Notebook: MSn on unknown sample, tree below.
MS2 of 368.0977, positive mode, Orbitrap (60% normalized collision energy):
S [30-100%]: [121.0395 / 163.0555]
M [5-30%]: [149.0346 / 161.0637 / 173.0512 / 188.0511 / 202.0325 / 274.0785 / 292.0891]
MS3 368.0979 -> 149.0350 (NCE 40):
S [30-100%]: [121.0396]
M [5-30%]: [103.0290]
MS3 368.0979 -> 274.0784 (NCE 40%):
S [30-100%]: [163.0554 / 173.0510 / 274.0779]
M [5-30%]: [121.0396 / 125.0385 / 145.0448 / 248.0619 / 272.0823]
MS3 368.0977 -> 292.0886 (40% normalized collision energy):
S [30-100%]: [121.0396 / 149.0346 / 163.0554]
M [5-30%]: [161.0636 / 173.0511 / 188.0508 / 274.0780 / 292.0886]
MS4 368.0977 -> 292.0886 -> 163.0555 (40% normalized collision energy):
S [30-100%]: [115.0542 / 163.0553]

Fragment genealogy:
C18H15FN5OS+ -(CH6N2OS)-> C17H9FN3+
C18H15FN5OS+ -(CH4N2S)-> C17H11FN3O+
- Precursor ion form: [M+H]+
- Top-ranked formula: C18H14FN5OS
- Elucidated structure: CC1(c2cc(NC(=O)c3ccc(C#N)cn3)ccc2F)C=CSC(N)=N1
- Identify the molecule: Atabecestat
